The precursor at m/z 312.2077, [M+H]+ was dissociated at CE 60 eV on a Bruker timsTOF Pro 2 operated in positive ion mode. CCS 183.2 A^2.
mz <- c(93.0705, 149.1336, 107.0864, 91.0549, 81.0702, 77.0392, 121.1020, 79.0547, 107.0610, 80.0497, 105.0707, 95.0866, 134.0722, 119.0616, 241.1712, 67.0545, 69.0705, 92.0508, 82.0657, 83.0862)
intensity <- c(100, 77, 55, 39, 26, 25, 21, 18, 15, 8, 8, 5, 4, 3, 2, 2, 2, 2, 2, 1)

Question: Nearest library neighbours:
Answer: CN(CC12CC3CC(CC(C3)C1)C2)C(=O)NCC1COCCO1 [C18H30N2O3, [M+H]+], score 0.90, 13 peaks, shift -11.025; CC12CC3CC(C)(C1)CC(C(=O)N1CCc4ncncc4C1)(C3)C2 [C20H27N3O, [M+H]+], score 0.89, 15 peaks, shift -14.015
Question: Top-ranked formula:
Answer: C19H25N3O
Question: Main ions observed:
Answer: 149.1336 C11H17+; 134.0722 C7H8N3+; 121.1020 C9H13+; 107.0864 C8H11+; 107.0610 C6H7N2+; 95.0866 C7H11+; 93.0705 C7H9+
Question: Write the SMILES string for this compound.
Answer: CC12CC3CC(C1)CC(C(=O)N1CCc4ncncc4C1)(C3)C2
